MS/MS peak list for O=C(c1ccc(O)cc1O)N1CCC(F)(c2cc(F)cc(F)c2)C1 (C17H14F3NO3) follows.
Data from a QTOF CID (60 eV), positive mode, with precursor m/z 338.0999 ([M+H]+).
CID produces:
# ProductMz	I(rel) (%)
68.998	3
81.034	51
109.029	13
127.036	10
133.045	12
137.024	100
140.031	3
145.045	6
151.036	6
153.051	10
164.043	5
165.051	6
180.062	3
182.078	5
CCS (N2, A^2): 178.5
